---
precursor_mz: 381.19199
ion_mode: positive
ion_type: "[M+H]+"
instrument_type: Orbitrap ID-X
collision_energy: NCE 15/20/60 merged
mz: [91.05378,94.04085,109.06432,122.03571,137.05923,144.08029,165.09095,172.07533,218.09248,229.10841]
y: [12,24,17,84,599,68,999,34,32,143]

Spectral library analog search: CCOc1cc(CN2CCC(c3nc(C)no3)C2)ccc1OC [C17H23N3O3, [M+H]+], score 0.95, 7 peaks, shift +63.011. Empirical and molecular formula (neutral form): C21H24N4O3. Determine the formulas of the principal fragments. 229.10841 C12H13N4O+; 165.09095 C10H13O2+; 137.05923 C8H9O2+. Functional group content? amide, methoxy, benzene ring. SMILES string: C(NC(=O)c1cn(-c2ccc(C)c(C)c2)nn1)c1ccc(OC)c(OCC)c1.
